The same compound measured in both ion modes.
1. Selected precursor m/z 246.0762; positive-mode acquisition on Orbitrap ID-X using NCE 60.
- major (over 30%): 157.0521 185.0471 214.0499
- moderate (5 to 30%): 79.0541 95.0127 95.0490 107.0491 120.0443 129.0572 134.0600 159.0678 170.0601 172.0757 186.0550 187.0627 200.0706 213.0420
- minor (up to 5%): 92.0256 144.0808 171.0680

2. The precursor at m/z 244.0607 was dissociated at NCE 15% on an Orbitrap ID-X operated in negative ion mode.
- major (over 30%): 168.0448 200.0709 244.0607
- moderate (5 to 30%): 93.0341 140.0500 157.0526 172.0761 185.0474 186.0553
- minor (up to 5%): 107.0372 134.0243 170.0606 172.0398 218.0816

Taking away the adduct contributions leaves 245.0689 from 246.0762 as [M+H]+, 245.0680 from 244.0607 as [M-H]-.
{"formula": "C13H11NO4", "fragments": "from the [M+H]+ precursor, 214.0499 C12H8NO3+; 186.0550 C11H8NO2+; 185.0471 C11H7NO2+; 157.0521 C10H7NO+; 95.0490 C6H7O+", "smiles": "c1ccc(OC)c(-n2cc(C(=O)O)ccc2=O)c1"}
